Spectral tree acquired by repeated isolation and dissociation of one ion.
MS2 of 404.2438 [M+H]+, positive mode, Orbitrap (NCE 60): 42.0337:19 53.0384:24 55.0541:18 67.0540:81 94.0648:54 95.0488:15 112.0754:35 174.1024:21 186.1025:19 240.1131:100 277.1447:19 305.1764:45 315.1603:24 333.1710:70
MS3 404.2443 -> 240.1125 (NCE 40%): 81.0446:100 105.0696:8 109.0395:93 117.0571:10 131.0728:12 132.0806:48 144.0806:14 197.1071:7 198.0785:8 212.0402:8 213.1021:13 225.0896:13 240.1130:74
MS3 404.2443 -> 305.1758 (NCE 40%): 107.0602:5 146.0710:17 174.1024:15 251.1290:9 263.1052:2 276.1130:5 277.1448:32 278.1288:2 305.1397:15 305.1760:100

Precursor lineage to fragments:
C24H30N5O+ -(C5H9NO)-> C19H21N4+
So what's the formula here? C24H29N5O. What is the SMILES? Cc1ccc(-c2cc3c(N4CCCC(C(=O)NCC5CC5)C4)nccn3n2)c(C)c1.
